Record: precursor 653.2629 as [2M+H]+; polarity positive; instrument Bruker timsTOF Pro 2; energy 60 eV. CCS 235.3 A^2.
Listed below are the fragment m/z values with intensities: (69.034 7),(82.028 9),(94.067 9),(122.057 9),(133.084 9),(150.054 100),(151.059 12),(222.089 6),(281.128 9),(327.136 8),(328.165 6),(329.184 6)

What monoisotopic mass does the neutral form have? 326.1267. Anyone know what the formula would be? C18H18N2O4. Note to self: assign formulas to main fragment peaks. 327.136 C18H19N2O4+, 281.128 C17H17N2O2+, 150.054 C8H8NO2+, 94.067 C6H8N+, 82.028 C4H4NO+. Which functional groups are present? carboxylic acid; amide; benzene ring. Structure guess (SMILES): Cc1noc(C2CC2)c1C(=O)N1Cc2ccccc2C(C(=O)O)C1. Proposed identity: 2-(5-cyclopropyl-3-methyl-1,2-oxazole-4-carbonyl)-1,2,3,4-tetrahydroisoquinoline-4-carboxylic acid.
